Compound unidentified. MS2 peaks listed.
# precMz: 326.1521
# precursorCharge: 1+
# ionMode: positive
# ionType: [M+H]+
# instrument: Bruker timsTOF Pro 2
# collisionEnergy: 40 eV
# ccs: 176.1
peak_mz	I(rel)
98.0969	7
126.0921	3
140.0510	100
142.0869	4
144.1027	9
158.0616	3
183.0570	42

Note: [M+H]+ assumed; M = 326.1521 - 1.0073 = 325.1448 Da.
38 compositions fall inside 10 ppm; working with C15H20FN3O4 (+3.2 ppm; RDBE 7).
Taking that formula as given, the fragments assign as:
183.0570 C8H8FN2O2+, loss of C7H13NO2
144.1027 C7H14NO2+, loss of C8H7FN2O2
142.0869 C7H12NO2+, loss of C8H9FN2O2
140.0510 C7H7FNO+, loss of C8H14N2O3
98.0969 C6H12N+, loss of C9H9FN2O4
Matched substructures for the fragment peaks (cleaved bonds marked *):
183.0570 *C(=O)NCc1nccc(OC)c1F
144.1027 *N1CCC(C)(C(=O)O)CC1
142.0869 *N1CCC(C)(C(=O)O)CC1
140.0510 *Cc1nccc(OC)c1F
Hence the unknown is COc1ccnc(CNC(=O)N2CCC(C)(C(=O)O)CC2)c1F, corresponding to C15H20FN3O4.
